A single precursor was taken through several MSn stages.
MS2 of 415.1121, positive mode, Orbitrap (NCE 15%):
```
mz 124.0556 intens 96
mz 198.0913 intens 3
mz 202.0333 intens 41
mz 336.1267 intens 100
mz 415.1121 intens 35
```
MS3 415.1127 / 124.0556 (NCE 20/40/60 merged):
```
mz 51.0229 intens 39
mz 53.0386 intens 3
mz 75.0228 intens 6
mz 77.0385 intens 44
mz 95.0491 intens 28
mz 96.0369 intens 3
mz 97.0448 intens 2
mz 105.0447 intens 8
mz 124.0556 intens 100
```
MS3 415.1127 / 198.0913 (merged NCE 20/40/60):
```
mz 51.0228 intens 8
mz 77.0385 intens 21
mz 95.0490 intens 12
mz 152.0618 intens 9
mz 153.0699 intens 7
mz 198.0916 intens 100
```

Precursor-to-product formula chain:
C21H20FN2O4S+, minus C14H13NO4S gives C7H7FN+
C21H20FN2O4S+, minus C8H8FNO3S gives C13H12NO+
ADDUCT	[M+H]+
FORMULA	C21H19FN2O4S
SMILES	O=S(C)(=O)N(CC(=O)Nc1ccc(Oc2ccccc2)cc1)c1ccccc1F
